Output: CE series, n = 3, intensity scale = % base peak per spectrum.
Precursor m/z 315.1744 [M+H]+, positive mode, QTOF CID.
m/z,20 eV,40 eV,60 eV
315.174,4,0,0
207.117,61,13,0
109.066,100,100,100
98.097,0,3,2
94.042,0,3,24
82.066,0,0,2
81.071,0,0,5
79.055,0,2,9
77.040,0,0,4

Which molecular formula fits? C15H26N2O3S
Structural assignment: CCc1ccc(CN2CCCC(CN(C)S(C)(=O)=O)C2)o1
